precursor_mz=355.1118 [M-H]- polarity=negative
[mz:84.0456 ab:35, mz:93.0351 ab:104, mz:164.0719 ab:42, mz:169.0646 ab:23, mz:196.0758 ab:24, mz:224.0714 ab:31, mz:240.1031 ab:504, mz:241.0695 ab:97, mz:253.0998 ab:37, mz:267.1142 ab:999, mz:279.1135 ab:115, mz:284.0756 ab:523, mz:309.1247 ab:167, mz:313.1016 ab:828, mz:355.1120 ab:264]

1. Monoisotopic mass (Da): 356.1195
2. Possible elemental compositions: C19H20N2O3S (-1.1 ppm), C8H20ClF3N6O4 (+1.2 ppm), C11H22ClFN6O2S (-1.9 ppm), C13H26FN2O2PS2 (+9.4 ppm), C12H14F2N8O3 (+9.5 ppm); 101 CHNOPSFCl formulas within 10 ppm
3. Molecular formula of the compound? C19H20N2O3S
4. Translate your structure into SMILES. CC(=O)N1CSCC1C(=O)NCc1cccc(Oc2ccccc2)c1
5. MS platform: Bruker timsTOF Pro 2
6. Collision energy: stepped 20/40/60 eV
7. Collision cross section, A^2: 187.1
